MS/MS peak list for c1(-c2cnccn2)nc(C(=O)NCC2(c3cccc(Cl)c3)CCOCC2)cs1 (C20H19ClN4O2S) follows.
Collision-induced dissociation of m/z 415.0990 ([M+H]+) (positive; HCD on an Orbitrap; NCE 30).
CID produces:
119.0857:22
125.0153:153 "C7H6Cl+"
139.0310:92 "C8H8Cl+"
156.0934:54 "C12H12+"
163.0311:306 "C10H8Cl+"
165.0469:96 "C10H10Cl+"
179.0624:75 "C11H12Cl+"
189.0232:68 "C8H5N4S+"
191.0625:178 "C12H12Cl+"
207.0339:506 "C8H7N4OS+"
208.0179:1000
209.0731:23 "C12H14ClO+"
219.0339:223 "C9H7N4OS+"
415.0992:42 "C20H20ClN4O2S+"
